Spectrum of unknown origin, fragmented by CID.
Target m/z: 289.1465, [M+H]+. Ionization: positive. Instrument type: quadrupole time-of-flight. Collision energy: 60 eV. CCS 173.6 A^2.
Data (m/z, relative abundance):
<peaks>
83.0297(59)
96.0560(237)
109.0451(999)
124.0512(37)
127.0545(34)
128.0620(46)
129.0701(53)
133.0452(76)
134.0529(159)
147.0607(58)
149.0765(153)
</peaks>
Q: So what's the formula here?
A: C15H17FN4O
Q: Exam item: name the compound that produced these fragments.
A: N-[(1R)-7-fluoro-1,2,3,4-tetrahydronaphthalen-1-yl]-3-(4H-1,2,4-triazol-3-yl)propanamide
Q: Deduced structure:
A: O=C(CCc1nnc[nH]1)NC1CCCc2ccc(F)cc21
